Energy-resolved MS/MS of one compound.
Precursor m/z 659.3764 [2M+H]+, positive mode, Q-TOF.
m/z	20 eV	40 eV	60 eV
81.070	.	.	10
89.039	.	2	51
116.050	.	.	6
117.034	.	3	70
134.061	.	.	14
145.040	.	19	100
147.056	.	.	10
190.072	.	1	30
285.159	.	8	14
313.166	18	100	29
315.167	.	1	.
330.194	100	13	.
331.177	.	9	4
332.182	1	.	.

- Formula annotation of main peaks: 330.194 C17H24N5O2+, 313.166 C17H21N4O2+, 190.072 C8H8N5O+, 89.039 C7H5+, 81.070 C6H9+
- Provide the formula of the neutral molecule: C17H23N5O2
- Elucidated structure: NC(=O)c1ccc(-c2nnn(CCCCC3CCOCC3)n2)cc1
- Name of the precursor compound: 4-{2-[4-(oxan-4-yl)butyl]-2H-1,2,3,4-tetrazol-5-yl}benzamide
